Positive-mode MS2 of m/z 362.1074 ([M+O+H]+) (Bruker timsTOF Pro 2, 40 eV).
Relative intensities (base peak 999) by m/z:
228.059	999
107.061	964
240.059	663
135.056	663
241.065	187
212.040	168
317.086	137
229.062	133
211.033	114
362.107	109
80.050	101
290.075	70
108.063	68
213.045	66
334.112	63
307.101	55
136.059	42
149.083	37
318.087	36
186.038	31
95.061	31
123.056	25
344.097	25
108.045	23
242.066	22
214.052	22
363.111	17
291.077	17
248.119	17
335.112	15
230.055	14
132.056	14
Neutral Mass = 345.1048
Candidate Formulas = C19H15N5S (+1.1 ppm), C12H25Cl2N3O2S (+2.2 ppm), C21H16ClN3 (+5.6 ppm), C13H19F4NO3S (+8.8 ppm); 73 CHNOPSFCl formulas within 10 ppm
Formula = C19H15N5S
Smiles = c1ccc(-c2cc3c(N4CCc5cncnc5C4)ncnc3s2)cc1
